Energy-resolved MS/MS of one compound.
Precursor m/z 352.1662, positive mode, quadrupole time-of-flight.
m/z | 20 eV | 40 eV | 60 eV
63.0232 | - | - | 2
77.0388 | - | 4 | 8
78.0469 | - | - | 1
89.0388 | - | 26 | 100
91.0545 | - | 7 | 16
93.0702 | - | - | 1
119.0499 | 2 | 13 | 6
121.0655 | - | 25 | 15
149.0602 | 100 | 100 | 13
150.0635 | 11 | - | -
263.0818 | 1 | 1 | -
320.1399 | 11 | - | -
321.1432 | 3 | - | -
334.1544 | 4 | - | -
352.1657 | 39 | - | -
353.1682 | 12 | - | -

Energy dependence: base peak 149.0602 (C9H9O2+) at low CE -> 89.0388 (C7H5+) at high CE.
Which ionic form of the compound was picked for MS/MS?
[M+H]+
Neutral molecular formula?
C20H21N3O3
Putative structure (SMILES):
CCN(Cc1nc2ccccc2c(=O)[nH]1)C(=O)c1cccc(COC)c1
